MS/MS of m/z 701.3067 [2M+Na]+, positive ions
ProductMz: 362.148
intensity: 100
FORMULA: C19H21N3O3
FRAGMENTS: 362.148 C19H21N3NaO3+
INSTRUMENT: Bruker timsTOF Pro 2
COLLISION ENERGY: 40 eV
CCS: 251.2
